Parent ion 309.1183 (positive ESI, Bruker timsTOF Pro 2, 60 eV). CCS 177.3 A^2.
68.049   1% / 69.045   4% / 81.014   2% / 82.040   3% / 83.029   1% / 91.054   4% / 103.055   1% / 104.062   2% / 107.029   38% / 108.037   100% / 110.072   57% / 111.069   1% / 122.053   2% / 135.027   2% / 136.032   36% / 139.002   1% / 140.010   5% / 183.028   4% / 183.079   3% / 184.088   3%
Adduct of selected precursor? [M+H]+
Which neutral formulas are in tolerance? C14H17FN4OS (+1.0 ppm), C15H26Cl2S (-7.2 ppm), C19H17ClN2 (+9.7 ppm); 44 CHNOPSFCl formulas within 10 ppm
Which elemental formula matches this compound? C14H17FN4OS
PRECURSOR_FORMULA: C14H18FN4OS+
Predicted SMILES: c1c(C(=O)NCCc2nncn2C)ccc(F)c1CSC
